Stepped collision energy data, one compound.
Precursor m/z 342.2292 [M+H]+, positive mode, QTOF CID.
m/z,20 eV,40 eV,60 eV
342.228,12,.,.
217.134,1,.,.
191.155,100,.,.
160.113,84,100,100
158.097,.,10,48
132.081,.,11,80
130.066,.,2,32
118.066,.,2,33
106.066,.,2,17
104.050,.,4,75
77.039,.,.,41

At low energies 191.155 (C12H19N2+) dominates the spectrum; 160.113 (C11H14N+) does so at high energies.
FRAGMENTS	191.155 C12H19N2+; 160.113 C11H14N+; 158.097 C11H12N+; 132.081 C9H10N+; 130.066 C9H8N+; 118.066 C8H8N+; 106.066 C7H8N+; 104.050 C7H6N+
FORMULA	C19H27N5O
SMILES	CC(C)n1cc(NC(=O)N(C)C2CCCN(c3ccccc3)C2)cn1
